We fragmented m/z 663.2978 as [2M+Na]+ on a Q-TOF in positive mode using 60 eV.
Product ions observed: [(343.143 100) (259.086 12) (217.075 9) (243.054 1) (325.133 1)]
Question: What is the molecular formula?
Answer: C17H21FN2O3
Question: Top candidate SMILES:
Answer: O=C(CC1(O)CCCC1)NC1CCN(c2ccccc2F)C1=O
